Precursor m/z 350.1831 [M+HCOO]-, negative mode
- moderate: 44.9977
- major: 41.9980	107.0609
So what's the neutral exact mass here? 305.1852. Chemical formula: C15H23N5O2. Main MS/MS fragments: 107.0609 C6H7N2-; 41.9980 CNO-. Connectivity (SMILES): CNC(=O)CN1CCC(NC(=O)Nc2ccnc(C)c2)CC1. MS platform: Orbitrap ID-X. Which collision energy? NCE 60.
